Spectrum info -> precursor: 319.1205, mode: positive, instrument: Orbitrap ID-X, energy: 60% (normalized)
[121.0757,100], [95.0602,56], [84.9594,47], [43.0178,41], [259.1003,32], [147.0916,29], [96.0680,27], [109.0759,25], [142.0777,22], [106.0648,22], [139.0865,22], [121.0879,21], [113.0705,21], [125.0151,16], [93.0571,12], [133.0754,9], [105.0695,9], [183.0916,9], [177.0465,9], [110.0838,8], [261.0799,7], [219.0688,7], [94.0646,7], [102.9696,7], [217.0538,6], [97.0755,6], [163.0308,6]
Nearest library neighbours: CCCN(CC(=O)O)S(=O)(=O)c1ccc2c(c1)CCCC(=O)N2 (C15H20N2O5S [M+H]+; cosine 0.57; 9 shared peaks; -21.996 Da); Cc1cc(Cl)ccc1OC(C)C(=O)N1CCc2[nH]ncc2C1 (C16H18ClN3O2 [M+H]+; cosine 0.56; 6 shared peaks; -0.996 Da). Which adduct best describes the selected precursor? [M+H]+. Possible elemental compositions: C16H19N2O3P (-0.3 ppm), C17H19ClN2O2 (-0.9 ppm), C13H20FN2O4P (-3.9 ppm), C18H14N4O2 (+4.9 ppm); 27 CHNOPSFCl formulas within 5 ppm. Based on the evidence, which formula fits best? C17H19ClN2O2. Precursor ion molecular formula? C17H20ClN2O2+. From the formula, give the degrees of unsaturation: 9. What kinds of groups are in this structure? ketone, alcohol, benzene ring, pyrazole, aryl chloride. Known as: 1-[4-(4-chlorophenyl)-6-hydroxy-3,6-dimethyl-4,5,6,7-tetrahydro-2H-indazol-5-yl]ethanone. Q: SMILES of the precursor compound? c1cc(C2c3c(n[nH]c3C)CC(C)(O)C2C(C)=O)ccc1Cl.
